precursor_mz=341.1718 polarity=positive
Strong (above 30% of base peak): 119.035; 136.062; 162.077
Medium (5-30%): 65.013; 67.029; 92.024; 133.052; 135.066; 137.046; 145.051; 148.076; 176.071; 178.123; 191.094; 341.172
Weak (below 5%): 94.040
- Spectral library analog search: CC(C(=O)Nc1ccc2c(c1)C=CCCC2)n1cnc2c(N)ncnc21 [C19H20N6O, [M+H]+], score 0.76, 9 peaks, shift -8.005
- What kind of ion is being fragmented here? [M+H]+
- Which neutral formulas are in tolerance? C17H28N2OS2 (+0.6 ppm), C17H20N6O2 (-0.7 ppm), C14H24ClF3N4 (+1.1 ppm); 24 CHNOPSFCl formulas within 5 ppm
- Neutral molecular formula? C17H20N6O2
- Elucidated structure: c1nc(N)c2ncn(C(C)C(=O)Nc3ccc(C)c(OC)c3C)c2n1
- Identified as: 2-(6-amino-9H-purin-9-yl)-N-(3-methoxy-2,4-dimethylphenyl)propanamide
- Instrument: Orbitrap ID-X, MSn scans merged into one pseudo-MS2
- Collision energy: merged NCE 20/40/45/60
